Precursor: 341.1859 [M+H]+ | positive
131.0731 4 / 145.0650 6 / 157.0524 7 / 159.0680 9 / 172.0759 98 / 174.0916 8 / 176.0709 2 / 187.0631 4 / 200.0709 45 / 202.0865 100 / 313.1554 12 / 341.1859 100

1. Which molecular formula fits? C20H24N2O3
2. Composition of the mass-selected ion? C20H25N2O3+
3. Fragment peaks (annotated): 313.1554 C18H21N2O3+, 202.0865 C12H12NO2+, 200.0709 C12H10NO2+, 174.0916 C11H12NO+, 172.0759 C11H10NO+, 159.0680 C10H9NO+, 157.0524 C10H7NO+, 131.0731 C9H9N+
4. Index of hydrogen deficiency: 10
5. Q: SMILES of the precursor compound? COc1ccc2nc(C)c(C(=O)N3CCOCC4(CCC4)C3)cc2c1
6. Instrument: Orbitrap ID-X
7. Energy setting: NCE 20/45/60 merged
